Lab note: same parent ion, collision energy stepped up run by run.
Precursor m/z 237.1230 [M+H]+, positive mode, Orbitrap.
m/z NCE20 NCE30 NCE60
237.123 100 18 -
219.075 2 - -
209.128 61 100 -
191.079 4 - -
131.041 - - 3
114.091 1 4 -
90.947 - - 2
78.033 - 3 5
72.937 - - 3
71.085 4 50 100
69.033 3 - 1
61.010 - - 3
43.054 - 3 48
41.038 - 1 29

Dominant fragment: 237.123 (C12H17N2O3+) at low energy, 71.085 (C5H11+) at high energy.
Which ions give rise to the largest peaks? 209.128 C11H17N2O2+, 71.085 C5H11+, 43.054 C3H7+, 41.038 C3H5+
Which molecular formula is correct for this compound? C12H16N2O3
Proposed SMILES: CC(C)(C)CNC(=O)c1ccc(C(=O)O)nc1
